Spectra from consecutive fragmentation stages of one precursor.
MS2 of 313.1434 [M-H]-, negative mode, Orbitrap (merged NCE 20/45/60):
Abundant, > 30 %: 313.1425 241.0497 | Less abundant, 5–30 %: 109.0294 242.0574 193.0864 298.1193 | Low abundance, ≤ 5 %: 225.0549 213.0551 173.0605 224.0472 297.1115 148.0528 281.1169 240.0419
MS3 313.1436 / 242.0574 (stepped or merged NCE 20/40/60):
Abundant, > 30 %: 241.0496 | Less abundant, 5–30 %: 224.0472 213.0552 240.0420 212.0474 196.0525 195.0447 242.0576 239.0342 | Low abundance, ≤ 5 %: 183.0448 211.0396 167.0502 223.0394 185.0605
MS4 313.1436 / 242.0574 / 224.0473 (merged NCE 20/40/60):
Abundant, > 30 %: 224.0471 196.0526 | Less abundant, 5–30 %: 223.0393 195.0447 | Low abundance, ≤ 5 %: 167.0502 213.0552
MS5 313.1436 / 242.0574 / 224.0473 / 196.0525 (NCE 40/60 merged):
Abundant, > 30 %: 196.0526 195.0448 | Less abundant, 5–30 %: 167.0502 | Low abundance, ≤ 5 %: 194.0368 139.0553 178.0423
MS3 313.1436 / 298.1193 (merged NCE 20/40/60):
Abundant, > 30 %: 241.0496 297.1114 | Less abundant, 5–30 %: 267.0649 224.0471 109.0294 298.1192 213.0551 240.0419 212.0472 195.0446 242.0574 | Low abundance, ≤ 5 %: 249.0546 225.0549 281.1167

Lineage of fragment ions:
C19H21O4-, minus C5H11 gives C14H10O4-, minus H2O gives C14H8O3-, minus CO gives C13H8O2-
C19H21O4-, minus CH3 gives C18H18O4-
formula: C19H22O4
class: Lignans, neolignans and related compounds > Aryltetralin lignans
name: (+)-(7'S,8S,8'S)-3',4,4'-trihydroxy-5-methoxy-2,7'-cyclolignan
smiles: COc1cc2c(cc1O)C(c1ccc(O)c(O)c1)C(C)C(C)C2
reported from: Machilus robusta
